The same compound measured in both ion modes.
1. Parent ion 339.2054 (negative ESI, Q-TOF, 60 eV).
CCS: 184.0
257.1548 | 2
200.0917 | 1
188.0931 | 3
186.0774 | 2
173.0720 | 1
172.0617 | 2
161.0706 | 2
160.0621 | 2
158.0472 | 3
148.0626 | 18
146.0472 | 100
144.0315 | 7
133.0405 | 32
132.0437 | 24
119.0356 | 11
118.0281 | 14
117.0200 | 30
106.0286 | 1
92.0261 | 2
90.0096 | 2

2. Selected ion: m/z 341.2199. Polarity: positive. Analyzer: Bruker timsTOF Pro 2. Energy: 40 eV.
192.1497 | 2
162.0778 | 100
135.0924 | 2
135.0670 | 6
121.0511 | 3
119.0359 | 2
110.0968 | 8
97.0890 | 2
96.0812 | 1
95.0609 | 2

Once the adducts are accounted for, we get 340.2127 from 339.2054 as [M-H]-, 340.2126 from 341.2199 as [M+H]+.
formula	C17H24N8
fragments	from the [M+H]+ precursor, 162.0778 C7H8N5+, 121.0511 C5H5N4+, 110.0968 C7H12N+
smiles	CN(CC1CCCN(C)C1c1ccnn1C)c1ncnc2nc[nH]c12
